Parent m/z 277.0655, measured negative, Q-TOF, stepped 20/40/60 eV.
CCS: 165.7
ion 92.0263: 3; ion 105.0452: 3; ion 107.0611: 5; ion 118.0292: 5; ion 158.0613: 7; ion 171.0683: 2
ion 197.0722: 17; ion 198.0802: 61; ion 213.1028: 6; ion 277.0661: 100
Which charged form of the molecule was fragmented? [M-H]-
Exact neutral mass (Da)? 278.0725
Molecular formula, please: C13H14N2O3S
What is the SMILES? COc1ccc(S(=O)(=O)Nc2cc(C)ccn2)cc1
